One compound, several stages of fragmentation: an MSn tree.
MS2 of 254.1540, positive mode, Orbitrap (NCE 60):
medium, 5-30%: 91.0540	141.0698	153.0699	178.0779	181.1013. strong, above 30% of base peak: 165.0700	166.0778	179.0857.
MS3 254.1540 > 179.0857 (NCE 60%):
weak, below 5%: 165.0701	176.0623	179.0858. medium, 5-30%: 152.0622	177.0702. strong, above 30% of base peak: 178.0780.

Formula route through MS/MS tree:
C17H20NO+ -(C3H9NO)-> C14H11+
Q: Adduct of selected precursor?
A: [M+H]+
Q: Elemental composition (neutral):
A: C17H19NO
Q: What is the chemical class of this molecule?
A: Organic nitrogen compounds > Organonitrogen compounds > Amines
Q: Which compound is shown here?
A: Nefopam
Q: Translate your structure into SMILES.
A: CN1CCOC(c2ccccc2)c2ccccc2C1
